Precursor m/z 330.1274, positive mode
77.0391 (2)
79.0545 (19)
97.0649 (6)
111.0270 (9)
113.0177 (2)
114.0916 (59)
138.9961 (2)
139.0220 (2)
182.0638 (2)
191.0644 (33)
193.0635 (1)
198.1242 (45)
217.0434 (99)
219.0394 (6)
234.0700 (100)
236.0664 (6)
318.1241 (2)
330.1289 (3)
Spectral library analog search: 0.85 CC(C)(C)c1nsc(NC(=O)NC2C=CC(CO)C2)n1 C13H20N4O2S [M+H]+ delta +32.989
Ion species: [M+H]+
Formulas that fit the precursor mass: C17H19N3O2S (+1.0 ppm), C15H18F3N3S (+8.4 ppm), C11H19ClF3N5O (-8.8 ppm); 52 CHNOPSFCl formulas within 10 ppm
Which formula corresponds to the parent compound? C17H19N3O2S
Parent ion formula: C17H20N3O2S+
Key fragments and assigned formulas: 234.0700 C11H12N3OS+; 217.0434 C11H9N2OS+; 191.0644 C10H11N2S+; 114.0916 C6H12NO+; 79.0545 C6H7+
Anything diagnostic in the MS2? 77.0391 = phenyl
Structure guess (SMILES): O=C(Nc1nc(Cc2ccccc2)cs1)NC1C=CC(CO)C1
Instrument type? Bruker timsTOF Pro 2
Which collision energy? 20 eV
Collision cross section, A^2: 178.6
